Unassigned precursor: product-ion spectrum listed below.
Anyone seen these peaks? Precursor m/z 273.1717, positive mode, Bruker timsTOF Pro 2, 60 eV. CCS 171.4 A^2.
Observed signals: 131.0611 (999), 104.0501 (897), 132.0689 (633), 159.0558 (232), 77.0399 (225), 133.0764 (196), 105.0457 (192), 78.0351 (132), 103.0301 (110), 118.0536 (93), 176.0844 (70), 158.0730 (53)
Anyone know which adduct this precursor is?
[M+H]+
Predicted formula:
C15H20N4O
Any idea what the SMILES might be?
Cc1cn2ccc(C(=O)N(C)C3(CN)CCC3)cc2n1
